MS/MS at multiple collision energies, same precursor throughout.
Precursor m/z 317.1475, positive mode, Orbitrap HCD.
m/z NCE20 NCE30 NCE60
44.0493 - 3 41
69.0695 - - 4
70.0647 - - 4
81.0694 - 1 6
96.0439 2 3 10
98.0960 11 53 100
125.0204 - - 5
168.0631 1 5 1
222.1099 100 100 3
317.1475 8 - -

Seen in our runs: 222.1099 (C10H15F3NO+) tops the low-energy scan, 98.0960 (C6H12N+) tops the high-energy scan.
1. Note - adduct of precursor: [M+H]+
2. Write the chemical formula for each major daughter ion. 222.1099 C10H15F3NO+, 98.0960 C6H12N+, 44.0493 C2H6N+
3. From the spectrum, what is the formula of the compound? C15H19F3N2O2
4. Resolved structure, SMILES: O=C(CCC(F)(F)F)N1CCCC(COc2ccncc2)C1
